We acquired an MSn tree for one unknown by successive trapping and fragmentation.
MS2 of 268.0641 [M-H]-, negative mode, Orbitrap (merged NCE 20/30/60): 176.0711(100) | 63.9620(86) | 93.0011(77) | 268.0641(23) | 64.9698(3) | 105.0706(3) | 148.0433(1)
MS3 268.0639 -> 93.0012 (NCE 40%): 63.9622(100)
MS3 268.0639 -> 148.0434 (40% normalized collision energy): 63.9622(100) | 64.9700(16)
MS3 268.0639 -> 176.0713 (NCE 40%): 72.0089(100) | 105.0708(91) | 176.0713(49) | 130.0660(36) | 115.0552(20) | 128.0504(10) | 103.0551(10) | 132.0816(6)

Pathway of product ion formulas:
C12H14NO4S- -(C10H9NO2)-> C2H5O2S-
C12H14NO4S- -(C7H4O2)-> C5H10NO2S-
C12H14NO4S- -(C2H4O2S)-> C10H10NO2-
Formula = C12H15NO4S
Smiles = CCS(=O)(=O)N1Cc2ccccc2CC1C(=O)O
Name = 2-(ethanesulfonyl)-1,2,3,4-tetrahydroisoquinoline-3-carboxylic acid
